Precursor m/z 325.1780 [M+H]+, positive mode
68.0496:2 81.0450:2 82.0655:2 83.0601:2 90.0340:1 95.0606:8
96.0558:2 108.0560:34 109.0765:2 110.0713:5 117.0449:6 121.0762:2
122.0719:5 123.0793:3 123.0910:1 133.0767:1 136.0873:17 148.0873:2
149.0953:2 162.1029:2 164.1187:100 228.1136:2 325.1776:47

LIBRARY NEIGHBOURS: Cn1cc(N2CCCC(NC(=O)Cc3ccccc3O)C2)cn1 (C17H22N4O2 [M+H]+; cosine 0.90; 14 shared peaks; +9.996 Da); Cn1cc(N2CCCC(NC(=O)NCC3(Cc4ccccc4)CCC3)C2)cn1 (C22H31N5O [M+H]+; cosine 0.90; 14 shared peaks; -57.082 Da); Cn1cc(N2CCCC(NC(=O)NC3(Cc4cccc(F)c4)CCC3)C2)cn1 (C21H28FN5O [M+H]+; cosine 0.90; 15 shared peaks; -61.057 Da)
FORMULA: C17H20N6O
FRAGMENTS: 164.1187 C9H14N3+; 136.0873 C7H10N3+; 108.0560 C5H6N3+
RDBE: 11
SMILES: Cc1nc(C(=O)NC2CCCN(c3cnn(C)c3)C2)ccc1C#N
INSTRUMENT: Bruker timsTOF Pro 2
COLLISION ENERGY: stepped 20/40/60 eV
CCS: 190.9
